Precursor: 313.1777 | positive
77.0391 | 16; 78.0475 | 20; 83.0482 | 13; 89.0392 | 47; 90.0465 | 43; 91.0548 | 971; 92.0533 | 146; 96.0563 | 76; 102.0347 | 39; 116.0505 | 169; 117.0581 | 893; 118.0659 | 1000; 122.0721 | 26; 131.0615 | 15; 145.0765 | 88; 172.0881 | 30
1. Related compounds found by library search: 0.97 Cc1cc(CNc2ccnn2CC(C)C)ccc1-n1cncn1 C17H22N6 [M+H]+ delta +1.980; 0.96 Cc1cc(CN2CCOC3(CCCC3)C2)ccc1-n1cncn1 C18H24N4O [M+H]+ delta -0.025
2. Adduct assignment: [M+H]+
3. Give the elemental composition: C16H20N6O
4. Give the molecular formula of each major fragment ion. 118.0659 C8H8N+, 117.0581 C8H7N+, 116.0505 C8H6N+, 96.0563 C4H6N3+, 91.0548 C7H7+
5. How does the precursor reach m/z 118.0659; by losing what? C8H13N5O
6. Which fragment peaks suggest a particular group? 91.0548 = benzyl/tropylium
7. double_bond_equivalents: 10
8. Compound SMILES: COCCn1ccc(NCc2ccc(-n3cncn3)c(C)c2)n1
9. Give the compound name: 1-(2-methoxyethyl)-N-{[3-methyl-4-(1H-1,2,4-triazol-1-yl)phenyl]methyl}-1H-pyrazol-3-amine
10. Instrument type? Bruker timsTOF Pro 2
11. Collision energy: 60 eV
12. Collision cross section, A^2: 172.8
